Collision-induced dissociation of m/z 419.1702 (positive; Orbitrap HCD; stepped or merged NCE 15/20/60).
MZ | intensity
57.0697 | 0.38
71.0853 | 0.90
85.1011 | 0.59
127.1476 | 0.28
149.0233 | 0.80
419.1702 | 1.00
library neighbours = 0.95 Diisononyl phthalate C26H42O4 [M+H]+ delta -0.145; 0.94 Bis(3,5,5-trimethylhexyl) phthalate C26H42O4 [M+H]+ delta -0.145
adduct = [M+Na]+
neutral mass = 396.1798
candidate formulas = C17H31F2N2O2PS (-0.5 ppm), C24H23F3N2 (-0.9 ppm), C21H30ClFN2S (+1.9 ppm), C21H24N4O4 (+3.1 ppm), C21H25ClN6 (-4.9 ppm); 48 CHNOPSFCl formulas within 5 ppm
formula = C21H24N4O4
fragments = 149.0233 C8H5O3+, 85.1011 C6H13+, 71.0853 C5H11+
rdbe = 12
groups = ester; amide; benzene ring; indole; piperidine
name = ETHYL 1-{2-[6-(5-METHYL-1,3,4-OXADIAZOL-2-YL)-1H-INDOL-1-YL]ACETYL}PIPERIDINE-3-CARBOXYLATE
smiles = CCOC(=O)C1CCCN(C(=O)Cn2ccc3ccc(-c4nnc(C)o4)cc32)C1
